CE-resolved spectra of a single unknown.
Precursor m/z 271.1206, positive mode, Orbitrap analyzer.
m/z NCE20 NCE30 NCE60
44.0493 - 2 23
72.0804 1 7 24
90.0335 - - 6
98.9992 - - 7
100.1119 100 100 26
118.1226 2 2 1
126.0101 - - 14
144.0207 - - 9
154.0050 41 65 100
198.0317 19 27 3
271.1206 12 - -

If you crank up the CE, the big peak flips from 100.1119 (C6H14N+) to 154.0050 (C7H5ClNO+).
Precursor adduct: [M+H]+. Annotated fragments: 198.0317 C9H9ClNO2+; 154.0050 C7H5ClNO+; 126.0101 C6H5ClN+; 100.1119 C6H14N+; 72.0804 C4H10N+; 44.0493 C2H6N+. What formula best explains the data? C13H19ClN2O2. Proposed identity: Chloroprocaine. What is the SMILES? CCN(CC)CCOC(=O)c1ccc(N)cc1Cl.
